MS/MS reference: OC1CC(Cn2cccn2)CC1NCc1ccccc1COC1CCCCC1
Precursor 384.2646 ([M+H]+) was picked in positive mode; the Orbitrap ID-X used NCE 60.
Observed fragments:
- <5%: 67.0541 [C5H7+]
- 5-30%: 55.0542 [C4H7+], 77.0385 [C6H5+], 91.0541 [C7H7+], 95.0490 [C6H7O+], 97.0647 [C6H9O+], 118.0650 [C8H8N+], 120.0806 [C8H10N+], 121.0647 [C8H9O+], 121.0757 [C7H9N2+], 132.0807 [C9H10N+], 165.1021 [C9H13N2O+], 172.1120 [C12H14N+], 196.1120 [C14H14N+], 198.1278 [C14H16N+], 216.1384 [C14H18NO+]
- >30%: 69.0446 [C3H5N2+], 79.0541 [C6H7+], 93.0698 [C7H9+], 105.0697 [C8H9+]
